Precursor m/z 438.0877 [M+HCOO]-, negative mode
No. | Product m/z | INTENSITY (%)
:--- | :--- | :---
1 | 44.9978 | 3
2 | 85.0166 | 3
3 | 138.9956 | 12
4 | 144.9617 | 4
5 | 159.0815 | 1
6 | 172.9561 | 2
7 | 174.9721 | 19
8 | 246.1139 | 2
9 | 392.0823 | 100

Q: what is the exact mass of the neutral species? 393.0898
Which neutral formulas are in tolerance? C20H21Cl2NO3 (-0.9 ppm), C20H8FN9 (+2.1 ppm), C12H9F6N9 (+2.5 ppm); 78 CHNOPSFCl formulas within 5 ppm
Neutral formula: C20H21Cl2NO3
Precursor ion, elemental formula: C21H22Cl2NO5-
Report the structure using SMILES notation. O=C(NCC1(c2ccccc2)CCOCC1)C(O)c1cc(Cl)cc(Cl)c1
MS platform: Orbitrap ID-X
Collision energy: stepped or merged NCE 15/20/60
